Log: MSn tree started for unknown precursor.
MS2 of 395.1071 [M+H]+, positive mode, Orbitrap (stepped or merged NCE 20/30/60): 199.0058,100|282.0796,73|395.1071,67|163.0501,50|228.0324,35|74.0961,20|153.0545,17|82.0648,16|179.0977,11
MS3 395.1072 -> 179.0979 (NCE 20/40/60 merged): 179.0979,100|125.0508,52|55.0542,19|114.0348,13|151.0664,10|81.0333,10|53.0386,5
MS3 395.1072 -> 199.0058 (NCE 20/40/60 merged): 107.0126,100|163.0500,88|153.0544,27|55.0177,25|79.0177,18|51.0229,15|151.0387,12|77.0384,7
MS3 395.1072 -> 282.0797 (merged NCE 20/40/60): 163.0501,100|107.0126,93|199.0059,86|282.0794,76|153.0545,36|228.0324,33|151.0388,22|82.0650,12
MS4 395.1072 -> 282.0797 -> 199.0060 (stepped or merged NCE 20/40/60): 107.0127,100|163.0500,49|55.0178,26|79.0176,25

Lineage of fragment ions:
C18H20FN2O5S+ -(C8H8O5S)-> C10H12FN2+
C18H20FN2O5S+ -(C10H13FN2O)-> C8H7O4S+
C18H20FN2O5S+ -(C5H4FNO)-> C13H16NO4S+ -(C5H9N)-> C8H7O4S+
1. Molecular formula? C18H19FN2O5S
2. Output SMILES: c1cc(F)cnc1OCC1CCN(S(=O)(=O)c2ccc3c(c2)OCCO3)C1
